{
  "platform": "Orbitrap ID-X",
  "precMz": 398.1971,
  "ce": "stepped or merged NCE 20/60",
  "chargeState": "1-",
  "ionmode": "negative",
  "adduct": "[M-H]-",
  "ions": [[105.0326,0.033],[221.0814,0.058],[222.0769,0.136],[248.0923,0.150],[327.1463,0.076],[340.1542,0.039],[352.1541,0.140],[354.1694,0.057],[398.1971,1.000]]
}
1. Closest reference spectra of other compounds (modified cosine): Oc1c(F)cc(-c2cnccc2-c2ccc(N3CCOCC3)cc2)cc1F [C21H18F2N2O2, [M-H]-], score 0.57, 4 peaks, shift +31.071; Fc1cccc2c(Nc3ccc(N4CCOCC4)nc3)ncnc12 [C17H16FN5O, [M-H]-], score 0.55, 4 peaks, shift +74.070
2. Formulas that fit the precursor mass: C23H29NO5 (-0.5 ppm), C16H32ClF2N5S (+2.2 ppm), C24H25N5O (-3.8 ppm); 29 CHNOPSFCl formulas within 5 ppm
3. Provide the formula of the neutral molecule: C24H25N5O
4. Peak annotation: 352.1541 C22H18N5-; 248.0923 C14H10N5-; 222.0769 C12H8N5-
5. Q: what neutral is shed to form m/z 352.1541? C2H6O
6. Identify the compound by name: N-(3,5-DIMETHYLPHENYL)-2-[4-(MORPHOLIN-4-YL)PHENYL]IMIDAZO[1,2-A]PYRAZIN-3-AMINE
7. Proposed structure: Cc1cc(C)cc(Nc2c(-c3ccc(N4CCOCC4)cc3)nc3cnccn23)c1
